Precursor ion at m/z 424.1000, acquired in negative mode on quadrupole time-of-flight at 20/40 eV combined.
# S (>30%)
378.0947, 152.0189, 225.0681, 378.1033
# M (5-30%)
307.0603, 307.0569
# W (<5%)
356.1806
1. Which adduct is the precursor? [M+HCOO]-
2. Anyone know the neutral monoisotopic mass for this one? 379.1024
3. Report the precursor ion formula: C18H22N3O5S2-
4. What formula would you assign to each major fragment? 378.0947 C17H20N3O3S2-; 307.0569 C14H15N2O2S2-; 152.0189 C7H6NOS-
5. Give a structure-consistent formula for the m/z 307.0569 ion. C14H15N2O2S2-
6. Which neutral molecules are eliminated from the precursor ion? CH2O2 (formic acid from the adduct) to 378.0947
7. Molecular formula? C17H21N3O3S2
8. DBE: 9
9. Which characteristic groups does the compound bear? amide; sulfonamide; pyridine; thiophene
10. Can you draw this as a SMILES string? C(NC(C)=O)c1ccc(S(=O)(=O)N(C2CC2)C(C)c2ccccn2)s1
